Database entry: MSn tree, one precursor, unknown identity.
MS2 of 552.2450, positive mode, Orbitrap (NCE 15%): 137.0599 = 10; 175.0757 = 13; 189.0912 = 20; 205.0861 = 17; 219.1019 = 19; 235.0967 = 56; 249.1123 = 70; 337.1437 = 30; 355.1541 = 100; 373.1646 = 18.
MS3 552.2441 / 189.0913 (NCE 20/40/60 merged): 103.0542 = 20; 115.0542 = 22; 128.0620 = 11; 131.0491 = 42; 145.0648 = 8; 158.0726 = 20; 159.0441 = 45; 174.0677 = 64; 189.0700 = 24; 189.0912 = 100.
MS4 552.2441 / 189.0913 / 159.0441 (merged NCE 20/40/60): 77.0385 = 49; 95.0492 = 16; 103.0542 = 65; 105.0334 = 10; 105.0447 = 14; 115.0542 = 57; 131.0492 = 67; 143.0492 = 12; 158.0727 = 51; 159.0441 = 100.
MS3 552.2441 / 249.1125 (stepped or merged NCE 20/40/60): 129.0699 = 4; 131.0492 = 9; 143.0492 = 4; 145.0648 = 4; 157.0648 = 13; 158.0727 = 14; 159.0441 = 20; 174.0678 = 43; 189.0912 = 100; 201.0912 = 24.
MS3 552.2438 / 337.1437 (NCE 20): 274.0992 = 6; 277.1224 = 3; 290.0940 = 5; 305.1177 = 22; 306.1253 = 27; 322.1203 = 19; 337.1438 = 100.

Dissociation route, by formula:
C27H38NO11+, minus C15H25NO9 gives C12H13O2+, minus C2H6 gives C10H7O2+
C27H38NO11+, minus C13H21NO7 gives C14H17O4+
C27H38NO11+, minus C6H17NO7 gives C21H21O4+
Adduct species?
[M+NH4]+
Anyone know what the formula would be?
C27H34O11
NP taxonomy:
Shikimates and Phenylpropanoids; Lignans
Which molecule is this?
Phillyrin
Predicted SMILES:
COc1ccc(C2OCC3C(c4ccc(OC5OC(CO)C(O)C(O)C5O)c(OC)c4)OCC23)cc1OC
